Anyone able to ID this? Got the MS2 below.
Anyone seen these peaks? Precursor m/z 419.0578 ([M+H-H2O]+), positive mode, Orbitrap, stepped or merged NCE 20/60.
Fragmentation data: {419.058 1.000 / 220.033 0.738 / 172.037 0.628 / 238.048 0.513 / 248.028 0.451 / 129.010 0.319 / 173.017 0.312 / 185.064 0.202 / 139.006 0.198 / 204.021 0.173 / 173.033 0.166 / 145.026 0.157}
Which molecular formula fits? C19H13BClF3N2O4. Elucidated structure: FC(F)(F)c1ccc(Oc2ccc(C(=O)Nc3ccc(Cl)cc3B(O)O)cn2)cc1. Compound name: HSL-IN-1.
